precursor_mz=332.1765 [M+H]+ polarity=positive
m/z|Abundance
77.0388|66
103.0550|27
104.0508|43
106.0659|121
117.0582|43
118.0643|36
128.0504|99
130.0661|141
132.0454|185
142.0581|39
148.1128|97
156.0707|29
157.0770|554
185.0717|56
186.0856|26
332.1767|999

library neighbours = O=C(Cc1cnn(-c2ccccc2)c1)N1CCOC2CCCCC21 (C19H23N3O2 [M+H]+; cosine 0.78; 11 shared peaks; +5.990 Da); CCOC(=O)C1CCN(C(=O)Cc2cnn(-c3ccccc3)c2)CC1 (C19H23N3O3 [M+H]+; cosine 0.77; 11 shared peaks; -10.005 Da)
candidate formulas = C21H21N3O (+2.3 ppm), C11H27FN3O5P (+6.0 ppm), C8H23F2N9OS (-6.7 ppm), C13H28ClF2N3S (+9.6 ppm); 35 CHNOPSFCl formulas within 10 ppm
formula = C21H21N3O
diagnostic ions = 77.0388 = phenyl
groups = amide; benzene ring; pyrazole
smiles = O=C(Cc1cnn(-c2ccccc2)c1)N1CCCCc2ccccc21
instrument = Bruker timsTOF Pro 2
collision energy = stepped 20/40/60 eV
ccs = 188.2
